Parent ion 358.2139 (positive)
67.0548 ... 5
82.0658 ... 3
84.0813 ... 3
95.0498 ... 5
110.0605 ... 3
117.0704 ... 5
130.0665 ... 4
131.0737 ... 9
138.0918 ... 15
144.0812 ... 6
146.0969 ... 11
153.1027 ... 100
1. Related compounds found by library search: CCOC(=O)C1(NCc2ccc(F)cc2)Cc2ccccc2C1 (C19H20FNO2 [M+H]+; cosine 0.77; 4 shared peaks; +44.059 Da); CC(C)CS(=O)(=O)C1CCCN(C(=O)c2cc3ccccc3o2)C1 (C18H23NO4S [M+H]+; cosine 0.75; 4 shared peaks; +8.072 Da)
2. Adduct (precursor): [M+H]+
3. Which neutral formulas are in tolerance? C17H34ClF2NS (-0.6 ppm), C18H24FN7 (-3.1 ppm), C11H29FN7O3P (+3.6 ppm), C20H27N3O3 (+3.9 ppm), C16H33ClFNO4 (-4.5 ppm); 39 CHNOPSFCl formulas within 10 ppm
4. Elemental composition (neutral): C20H27N3O3
5. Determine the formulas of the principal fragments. 153.1027 C8H13N2O+, 146.0969 C10H12N+, 144.0812 C10H10N+, 138.0918 C8H12NO+, 131.0737 C9H9N+, 117.0704 C9H9+, 95.0498 C6H7O+, 67.0548 C5H7+
6. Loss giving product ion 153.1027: C12H15NO2
7. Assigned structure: Cc1ccccc1C1CN(CCN2C(=O)NC3(CCCC3)C2=O)CCO1
8. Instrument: Bruker timsTOF Pro 2
9. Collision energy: 60 eV
